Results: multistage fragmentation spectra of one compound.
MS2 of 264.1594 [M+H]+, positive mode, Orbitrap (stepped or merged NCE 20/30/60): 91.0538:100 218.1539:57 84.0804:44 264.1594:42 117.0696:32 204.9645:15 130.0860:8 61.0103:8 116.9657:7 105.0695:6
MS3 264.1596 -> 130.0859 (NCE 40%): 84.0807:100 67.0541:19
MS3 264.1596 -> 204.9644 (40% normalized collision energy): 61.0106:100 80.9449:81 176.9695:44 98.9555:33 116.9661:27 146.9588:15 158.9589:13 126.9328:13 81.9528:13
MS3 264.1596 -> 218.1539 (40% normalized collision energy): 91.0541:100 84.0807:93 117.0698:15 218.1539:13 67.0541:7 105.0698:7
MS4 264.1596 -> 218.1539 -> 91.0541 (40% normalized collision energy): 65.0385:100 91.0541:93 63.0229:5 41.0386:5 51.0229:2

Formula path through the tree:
C15H22NO3+ -(C9H10O)-> C6H12NO2+
C15H22NO3+ -(CH2O2)-> C14H20NO+ -(C7H13NO)-> C7H7+
{"formula": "C15H21NO3", "smiles": "O=C(O)C1(NC(CO)Cc2ccccc2)CCCC1"}
